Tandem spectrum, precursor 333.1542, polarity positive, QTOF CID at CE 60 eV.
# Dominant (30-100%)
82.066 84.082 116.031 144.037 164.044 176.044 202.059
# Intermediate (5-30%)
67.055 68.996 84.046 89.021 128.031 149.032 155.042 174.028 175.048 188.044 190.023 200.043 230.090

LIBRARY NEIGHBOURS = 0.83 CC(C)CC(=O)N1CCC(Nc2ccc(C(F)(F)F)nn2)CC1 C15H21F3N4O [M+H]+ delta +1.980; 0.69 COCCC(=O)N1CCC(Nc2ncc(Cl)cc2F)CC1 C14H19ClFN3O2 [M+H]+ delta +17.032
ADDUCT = [M+H]+
FORMULA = C14H19F3N4O2
RDBE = 6
SMILES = COCCC(=O)N1CCC(Nc2ccc(C(F)(F)F)nn2)CC1
